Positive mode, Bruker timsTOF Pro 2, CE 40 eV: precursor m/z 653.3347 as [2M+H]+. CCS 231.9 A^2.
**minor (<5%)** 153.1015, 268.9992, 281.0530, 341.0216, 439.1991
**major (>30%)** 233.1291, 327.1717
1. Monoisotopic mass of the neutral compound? 326.1630
2. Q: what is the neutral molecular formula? C19H22N2O3
3. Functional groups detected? amide, secondary amine, benzene ring, pyrrolidine, furan
4. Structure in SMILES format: O=C(c1occc1COc1ccccc1)N1CCC2(CCNC2)C1
5. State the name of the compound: 2-[3-(phenoxymethyl)furan-2-carbonyl]-2,7-diazaspiro[4.4]nonane
